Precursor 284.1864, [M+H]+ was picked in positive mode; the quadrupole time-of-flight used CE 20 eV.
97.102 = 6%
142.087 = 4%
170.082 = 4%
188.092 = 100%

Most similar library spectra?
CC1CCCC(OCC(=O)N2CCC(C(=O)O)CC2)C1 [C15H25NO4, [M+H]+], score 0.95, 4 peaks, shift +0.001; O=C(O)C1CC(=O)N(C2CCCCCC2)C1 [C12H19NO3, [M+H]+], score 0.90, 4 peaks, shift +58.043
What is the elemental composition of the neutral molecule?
C15H25NO4
Give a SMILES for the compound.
CC1CCCCC1OCC(=O)N1CCC(C(=O)O)CC1
Record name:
1-{2-[(2-methylcyclohexyl)oxy]acetyl}piperidine-4-carboxylic acid
